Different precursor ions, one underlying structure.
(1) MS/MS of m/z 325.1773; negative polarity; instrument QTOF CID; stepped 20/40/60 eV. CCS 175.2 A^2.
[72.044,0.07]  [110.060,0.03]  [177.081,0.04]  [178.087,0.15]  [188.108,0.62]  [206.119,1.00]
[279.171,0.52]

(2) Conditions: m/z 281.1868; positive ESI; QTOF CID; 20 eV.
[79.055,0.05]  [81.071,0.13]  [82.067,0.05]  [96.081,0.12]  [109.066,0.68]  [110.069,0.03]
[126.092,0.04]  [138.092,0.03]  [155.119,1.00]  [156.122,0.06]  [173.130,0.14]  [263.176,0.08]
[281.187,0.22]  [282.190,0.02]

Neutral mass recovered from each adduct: 280.1791 from 325.1773 as [M+HCOO]-; 280.1795 from 281.1868 as [M+H]+.
FORMULA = C15H24N2O3
FRAGMENTS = from the [M+H]+ precursor, 173.130 C8H17N2O2+; 155.119 C8H15N2O+; 109.066 C7H9O+; 96.081 C6H10N+; 81.071 C6H9+
SMILES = C(=O)(C(C)=C1CCC1)N1CCCC(O)(CC(=O)NC)C1
